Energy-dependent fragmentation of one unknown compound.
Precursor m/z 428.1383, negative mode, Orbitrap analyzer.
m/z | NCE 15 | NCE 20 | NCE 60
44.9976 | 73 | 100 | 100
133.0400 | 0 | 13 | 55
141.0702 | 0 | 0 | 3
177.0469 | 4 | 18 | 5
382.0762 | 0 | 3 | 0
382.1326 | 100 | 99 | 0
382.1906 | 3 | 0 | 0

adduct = [M+HCOO]-
fragments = 382.1326 C21H21ClN3O2-, 177.0469 C11H10Cl-, 133.0400 C7H5N2O-
formula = C21H22ClN3O2
smiles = O=C(NCCn1cc(-c2ccco2)cn1)C1(c2ccc(Cl)cc2)CCCC1
